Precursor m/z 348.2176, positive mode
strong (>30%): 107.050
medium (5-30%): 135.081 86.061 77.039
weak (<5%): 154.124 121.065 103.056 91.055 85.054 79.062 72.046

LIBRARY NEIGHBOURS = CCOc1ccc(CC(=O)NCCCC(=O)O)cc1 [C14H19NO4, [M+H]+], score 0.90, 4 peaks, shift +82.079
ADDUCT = [M+H]+
FORMULA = C20H29NO4
FRAGMENTS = 135.081 C9H11O+; 121.065 C8H9O+; 107.050 C7H7O+; 86.061 C4H8NO+; 77.039 C6H5+
DIAGNOSTIC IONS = 107.050 = hydroxybenzyl; 77.039 = phenyl
NAME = 3-(4-ethoxyphenyl)-1-[3-(2-hydroxycyclopentyl)morpholin-4-yl]propan-1-one
SMILES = CCOc1ccc(CCC(=O)N2CCOCC2C2CCCC2O)cc1
INSTRUMENT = Bruker timsTOF Pro 2
COLLISION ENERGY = 60 eV
CCS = 271.5
